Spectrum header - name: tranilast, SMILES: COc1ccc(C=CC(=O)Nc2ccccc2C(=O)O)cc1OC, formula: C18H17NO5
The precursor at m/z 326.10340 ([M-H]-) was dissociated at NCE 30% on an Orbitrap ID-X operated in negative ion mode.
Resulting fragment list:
abundant (>30%) | 144.04520 [C9H6NO-], 266.08106 [C16H12NO3-], 282.11241 [C17H16NO3-]
less abundant (5-30%) | 92.05025 [C6H6N-], 238.08655 [C15H12NO2-], 239.09441, 251.05807 [C15H9NO3-], 252.06564 [C15H10NO3-], 254.11771 [C16H16NO2-], 267.08909 [C16H13NO3-], 326.10190 [C18H16NO5-]
low abundance (<5%) | 41.99825 [CNO-], 116.05037 [C8H6N-], 123.04491 [C7H7O2-], 148.04013 [C8H6NO2-]
